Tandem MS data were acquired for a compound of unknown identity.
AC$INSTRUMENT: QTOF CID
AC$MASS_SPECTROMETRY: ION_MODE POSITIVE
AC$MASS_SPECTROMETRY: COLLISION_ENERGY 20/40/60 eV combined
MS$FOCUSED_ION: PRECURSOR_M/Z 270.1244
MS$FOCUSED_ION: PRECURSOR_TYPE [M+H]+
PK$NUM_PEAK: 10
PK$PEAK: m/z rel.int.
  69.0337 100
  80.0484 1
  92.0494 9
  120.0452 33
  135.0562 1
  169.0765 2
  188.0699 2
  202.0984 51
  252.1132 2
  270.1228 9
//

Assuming [M+H]+, subtracting the adduct gives 270.1244 - 1.0073 = 269.1171 Da for the neutral.
My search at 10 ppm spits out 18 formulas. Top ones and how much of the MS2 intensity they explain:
C15H15N3O2 +2.6 ppm, 100%
C13H20NO3P -3.6 ppm, 99%
C8H12FN9O +8.3 ppm, 100%
Parsimony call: C15H15N3O2 (+2.6 ppm, RDBE 10) beats C8H12FN9O, which covers the fragments equally but needs more heteroatom kinds.
The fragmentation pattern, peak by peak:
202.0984 C11H12N3O+, loss of C4H4O
120.0452 C7H6NO+, loss of C8H10N2O
92.0494 C6H6N+, loss of C9H10N2O2
69.0337 C4H5O+, loss of C11H11N3O
Putative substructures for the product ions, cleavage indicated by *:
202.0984 *Nc1ccccc1-c1nc(C2CC2)no1
120.0452 *C(=O)Nc1ccccc1*
92.0494 *Nc1ccccc1*
69.0337 *C(=O)C1CC1
Here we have N-[2-(3-cyclopropyl-1,2,4-oxadiazol-5-yl)phenyl]cyclopropanecarboxamide, C15H15N3O2, whose SMILES is O=C(Nc1ccccc1-c1nc(C2CC2)no1)C1CC1.
